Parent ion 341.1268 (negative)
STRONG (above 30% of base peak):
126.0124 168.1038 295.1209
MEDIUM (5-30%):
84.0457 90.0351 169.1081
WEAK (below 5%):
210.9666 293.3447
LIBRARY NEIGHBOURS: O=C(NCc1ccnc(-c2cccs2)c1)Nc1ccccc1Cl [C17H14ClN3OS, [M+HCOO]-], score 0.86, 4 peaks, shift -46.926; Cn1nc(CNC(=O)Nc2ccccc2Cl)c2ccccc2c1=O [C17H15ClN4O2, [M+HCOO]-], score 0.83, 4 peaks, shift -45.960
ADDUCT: [M+HCOO]-
NEUTRAL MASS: 296.1292
CANDIDATE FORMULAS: C15H21ClN2O2 (-1.9 ppm), C13H25FO2S2 (+2.0 ppm), C8H18ClFN8O (+3.3 ppm); 30 CHNOPSFCl formulas within 10 ppm
FORMULA: C15H21ClN2O2
FRAGMENTS: 295.1209 C15H20ClN2O2-, 168.1038 C9H14NO2-, 126.0124 C6H5ClN-
NEUTRAL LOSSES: CH2O2 (formic acid from the adduct) to 295.1209
SMILES: CC(C)(CO)NC(=O)C1CCN(c2ccccc2Cl)C1
INSTRUMENT: Bruker timsTOF Pro 2
COLLISION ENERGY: stepped 20/40/60 eV
CCS: 182.6
